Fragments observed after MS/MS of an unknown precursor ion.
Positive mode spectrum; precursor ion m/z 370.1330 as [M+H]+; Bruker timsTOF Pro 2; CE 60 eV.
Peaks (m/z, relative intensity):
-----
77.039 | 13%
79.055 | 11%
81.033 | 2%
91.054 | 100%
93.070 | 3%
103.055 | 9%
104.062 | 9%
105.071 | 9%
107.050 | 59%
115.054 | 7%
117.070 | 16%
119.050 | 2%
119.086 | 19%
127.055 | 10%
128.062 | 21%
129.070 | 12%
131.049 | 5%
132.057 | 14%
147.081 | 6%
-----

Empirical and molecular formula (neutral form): C20H20ClN3O2
Which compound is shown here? 7-chloro-2-{[methyl({[4-(prop-2-en-1-yloxy)phenyl]methyl})amino]methyl}-4H-pyrido[1,2-a]pyrimidin-4-one
Deduced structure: C=CCOc1ccc(CN(C)Cc2cc(=O)n3cc(Cl)ccc3n2)cc1
